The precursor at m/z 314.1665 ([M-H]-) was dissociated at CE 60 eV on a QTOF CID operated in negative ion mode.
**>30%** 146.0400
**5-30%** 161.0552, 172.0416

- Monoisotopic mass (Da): 315.1747
- Identify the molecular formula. C18H22FN3O
- Assign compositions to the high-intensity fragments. 146.0400 C9H5FN-
- The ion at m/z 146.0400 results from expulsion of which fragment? C9H16N2O
- Which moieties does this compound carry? amide, benzene ring, pyridine, aryl fluoride
- Deduced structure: CN(C(=O)CNc1ccnc2cc(F)ccc12)C1CCCCC1
